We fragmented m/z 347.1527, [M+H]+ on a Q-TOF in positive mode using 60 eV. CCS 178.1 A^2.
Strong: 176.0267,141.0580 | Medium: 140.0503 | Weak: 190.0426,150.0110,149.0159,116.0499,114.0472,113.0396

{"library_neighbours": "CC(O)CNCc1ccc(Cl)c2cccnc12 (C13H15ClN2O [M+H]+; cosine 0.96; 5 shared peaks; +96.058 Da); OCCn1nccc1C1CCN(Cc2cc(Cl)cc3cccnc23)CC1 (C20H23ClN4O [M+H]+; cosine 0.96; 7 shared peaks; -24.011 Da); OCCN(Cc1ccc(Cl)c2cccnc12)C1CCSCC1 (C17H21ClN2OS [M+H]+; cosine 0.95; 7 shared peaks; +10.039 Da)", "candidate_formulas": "C19H23ClN2O2 (+1.8 ppm), C17H22N4O2S (-2.7 ppm), C17H28ClO3P (-3.0 ppm), C16H27Cl2F3 (+3.6 ppm); 72 CHNOPSFCl formulas within 10 ppm", "formula": "C19H23ClN2O2", "fragments": "176.0267 C10H7ClN+, 141.0580 C10H7N+, 140.0503 C10H6N+", "smiles": "OC1CCCC1C1COCCN1Cc1cc(Cl)cc2cccnc12", "name": "2-{4-[(6-chloroquinolin-8-yl)methyl]morpholin-3-yl}cyclopentan-1-ol"}
